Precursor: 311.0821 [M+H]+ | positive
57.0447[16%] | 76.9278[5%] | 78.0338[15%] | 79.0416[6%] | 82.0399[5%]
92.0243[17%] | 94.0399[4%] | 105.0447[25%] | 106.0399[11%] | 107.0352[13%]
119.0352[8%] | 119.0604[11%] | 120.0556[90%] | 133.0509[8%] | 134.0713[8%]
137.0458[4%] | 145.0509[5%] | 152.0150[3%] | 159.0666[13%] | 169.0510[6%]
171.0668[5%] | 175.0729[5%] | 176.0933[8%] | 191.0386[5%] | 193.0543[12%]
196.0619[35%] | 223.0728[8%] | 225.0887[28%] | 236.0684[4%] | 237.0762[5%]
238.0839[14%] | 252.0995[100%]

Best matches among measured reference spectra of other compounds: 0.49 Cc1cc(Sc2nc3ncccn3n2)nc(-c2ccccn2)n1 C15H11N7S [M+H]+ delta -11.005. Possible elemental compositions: C13H10N8S (-0.3 ppm), C8H13F2N6O3P (-2.1 ppm), C10H16F5O3P (-2.9 ppm), C12H20ClO5P (+3.7 ppm), C12H14N4O4S (+4.0 ppm); 35 CHNOPSFCl formulas within 5 ppm. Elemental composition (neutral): C13H10N8S. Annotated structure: n1(C)c(Sc2ncc(C#N)c(N)n2)nnc1-c1ccncc1. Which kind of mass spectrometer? Orbitrap ID-X. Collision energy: NCE 60%.
